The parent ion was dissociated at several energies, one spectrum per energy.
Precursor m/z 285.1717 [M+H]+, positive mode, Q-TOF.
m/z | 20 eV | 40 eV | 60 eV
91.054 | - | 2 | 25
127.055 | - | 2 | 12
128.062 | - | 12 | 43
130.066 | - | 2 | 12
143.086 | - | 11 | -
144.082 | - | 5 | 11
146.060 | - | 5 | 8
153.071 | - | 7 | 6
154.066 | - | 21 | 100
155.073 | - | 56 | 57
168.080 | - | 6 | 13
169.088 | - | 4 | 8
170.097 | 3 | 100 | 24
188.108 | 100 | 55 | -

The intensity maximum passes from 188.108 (C12H14NO+) at low energy to 154.066 (C11H8N+) at high energy.
fragments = 188.108 C12H14NO+, 170.097 C12H12N+, 168.080 C12H10N+, 155.073 C11H9N+, 154.066 C11H8N+, 144.082 C10H10N+, 143.086 C11H11+, 130.066 C9H8N+
formula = C16H20N4O
smiles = Cc1ccc(N2CCCC2)c(C(=O)Nc2cc(C)n[nH]2)c1
